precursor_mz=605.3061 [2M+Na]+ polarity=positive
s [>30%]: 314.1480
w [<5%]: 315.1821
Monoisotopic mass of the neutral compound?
291.1583
Chemical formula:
C15H21N3O3
Fragmentation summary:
314.1480 C15H21N3NaO3+
Instrument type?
Bruker timsTOF Pro 2
CE:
60 eV
Collision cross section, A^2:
262.7
